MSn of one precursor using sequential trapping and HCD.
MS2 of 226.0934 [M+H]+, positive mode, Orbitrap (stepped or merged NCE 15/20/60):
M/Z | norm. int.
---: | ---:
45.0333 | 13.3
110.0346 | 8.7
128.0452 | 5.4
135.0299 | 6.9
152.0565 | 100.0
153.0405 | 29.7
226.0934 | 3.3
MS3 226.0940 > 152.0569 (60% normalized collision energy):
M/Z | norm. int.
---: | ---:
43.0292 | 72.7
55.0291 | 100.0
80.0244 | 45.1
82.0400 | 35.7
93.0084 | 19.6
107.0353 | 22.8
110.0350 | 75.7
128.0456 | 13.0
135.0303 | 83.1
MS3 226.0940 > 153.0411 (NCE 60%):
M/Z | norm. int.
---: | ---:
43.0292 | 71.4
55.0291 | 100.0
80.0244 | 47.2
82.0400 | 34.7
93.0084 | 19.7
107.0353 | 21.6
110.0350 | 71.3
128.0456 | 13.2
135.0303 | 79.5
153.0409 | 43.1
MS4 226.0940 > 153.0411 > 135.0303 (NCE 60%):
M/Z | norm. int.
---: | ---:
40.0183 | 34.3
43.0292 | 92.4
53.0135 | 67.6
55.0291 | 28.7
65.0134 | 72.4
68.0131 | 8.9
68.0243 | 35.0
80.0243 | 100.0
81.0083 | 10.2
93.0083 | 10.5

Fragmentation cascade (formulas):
C8H12N5O3+ -(C3H6O2)-> C5H6N5O+
{"formula": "C8H11N5O3", "class": "Imidazopyrimidines / Purines and purine derivatives", "np_class": "Alkaloids > Pseudoalkaloids > pteridine alkaloids", "smiles": "Nc1nc(=O)c2ncn(COCCO)c2[nH]1", "name": "acyclovir", "reported_from": "Epicoccum nigrum"}
